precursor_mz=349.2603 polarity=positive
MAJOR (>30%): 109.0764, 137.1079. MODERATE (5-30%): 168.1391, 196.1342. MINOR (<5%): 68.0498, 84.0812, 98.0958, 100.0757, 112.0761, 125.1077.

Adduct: [M+H]+
Formula: C19H32N4O2
Fragments: 196.1342 C11H18NO2+, 168.1391 C10H18NO+, 137.1079 C8H13N2+, 112.0761 C6H10NO+, 109.0764 C6H9N2+
Diagnostic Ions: 84.0812 = tetrahydropyridinium (piperidine type)
Groups: amide, lactam, pyrazole
Smiles: CCn1nc(C)c(CNC(=O)C(CC(C)C)N2CCCCC2=O)c1C
Instrument: Bruker timsTOF Pro 2
Collision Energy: stepped 20/40/60 eV
Ccs: 186.8
